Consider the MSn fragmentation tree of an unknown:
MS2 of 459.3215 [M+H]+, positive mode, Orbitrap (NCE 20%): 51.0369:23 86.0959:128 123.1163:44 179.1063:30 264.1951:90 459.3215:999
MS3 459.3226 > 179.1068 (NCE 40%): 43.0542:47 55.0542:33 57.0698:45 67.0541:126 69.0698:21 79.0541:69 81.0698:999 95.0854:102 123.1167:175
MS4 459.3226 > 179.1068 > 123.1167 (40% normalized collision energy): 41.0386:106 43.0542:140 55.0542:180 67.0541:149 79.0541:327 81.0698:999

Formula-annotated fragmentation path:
C27H43N2O4+ -(C16H28N2O2)-> C11H15O2+ -(C2O2)-> C9H15+
Question: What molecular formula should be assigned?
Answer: C27H42N2O4
Question: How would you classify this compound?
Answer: Lipids and lipid-like molecules > Prenol lipids > Monoterpenoids
Question: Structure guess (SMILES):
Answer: CC12CCC(C(=O)NCCCCCNC(=O)C34CCC(C)(C(=O)C3)C4(C)C)(CC1=O)C2(C)C
